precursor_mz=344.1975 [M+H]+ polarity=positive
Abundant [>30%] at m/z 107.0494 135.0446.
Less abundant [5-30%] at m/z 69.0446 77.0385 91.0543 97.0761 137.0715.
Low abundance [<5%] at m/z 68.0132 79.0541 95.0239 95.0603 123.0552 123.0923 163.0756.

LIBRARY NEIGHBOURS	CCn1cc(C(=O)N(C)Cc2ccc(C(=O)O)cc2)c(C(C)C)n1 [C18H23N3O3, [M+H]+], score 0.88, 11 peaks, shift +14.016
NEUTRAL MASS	343.1896
FORMULA	C19H25N3O3
SMILES	CCOC(=O)c1ccc(CNC(=O)c2cn(CC)nc2C(C)C)cc1
INSTRUMENT	Bruker timsTOF Pro 2
COLLISION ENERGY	60 eV
CCS	198.9
